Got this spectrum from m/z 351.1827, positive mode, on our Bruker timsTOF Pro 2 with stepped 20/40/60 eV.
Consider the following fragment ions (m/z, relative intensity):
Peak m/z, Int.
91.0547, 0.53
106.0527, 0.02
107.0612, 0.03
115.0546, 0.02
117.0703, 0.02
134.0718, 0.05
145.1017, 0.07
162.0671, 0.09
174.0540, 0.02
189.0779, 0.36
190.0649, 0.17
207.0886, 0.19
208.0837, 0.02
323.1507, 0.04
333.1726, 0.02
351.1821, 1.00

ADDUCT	[M+H]+
NEUTRAL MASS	350.1743
FORMULA	C20H22N4O2
FRAGMENTS	323.1507 C18H19N4O2+, 207.0886 C9H11N4O2+, 189.0779 C9H9N4O+, 162.0671 C8H8N3O+, 145.1017 C11H13+, 134.0718 C7H8N3+, 91.0547 C7H7+
NEUTRAL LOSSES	C2H4 (ethylene) to 323.1507
RDBE	12
SMILES	Cc1cc(C(=O)NCC2(c3ccccc3)CCC2)c2c(=O)[nH]n(C)c2n1
